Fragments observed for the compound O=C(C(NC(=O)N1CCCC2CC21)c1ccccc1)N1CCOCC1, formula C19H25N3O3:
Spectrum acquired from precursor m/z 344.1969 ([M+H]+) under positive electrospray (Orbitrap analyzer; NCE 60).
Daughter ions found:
big peaks [over 30%]	81.070 [C6H9+], 124.075 [C7H10NO+]
mid-size peaks [5 to 30%]	79.054 [C6H7+], 98.096 [C6H12N+], 132.044 [C8H6NO+], 176.107 [C11H14NO+]
small peaks [up to 5%]	53.038 [C4H5+], 82.028 [C4H4NO+], 96.080 [C6H10N+], 105.070, 144.044 [C9H6NO+]
